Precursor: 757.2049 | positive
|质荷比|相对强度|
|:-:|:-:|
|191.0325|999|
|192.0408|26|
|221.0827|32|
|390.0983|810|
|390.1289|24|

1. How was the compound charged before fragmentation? [2M+Na]+
2. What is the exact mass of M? 367.1076
3. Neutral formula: C18H22FNO2S2
4. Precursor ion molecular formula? C36H44F2N2NaO4S4+
5. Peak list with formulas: 191.0325 C11H8FS+
6. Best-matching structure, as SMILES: CCCN(Cc1ccc(-c2ccc(F)cc2)s1)C1CCS(=O)(=O)C1
7. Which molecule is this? 3-({[5-(4-fluorophenyl)thiophen-2-yl]methyl}(propyl)amino)-1lambda6-thiolane-1,1-dione
8. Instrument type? Bruker timsTOF Pro 2
9. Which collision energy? 60 eV
10. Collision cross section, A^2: 253.9
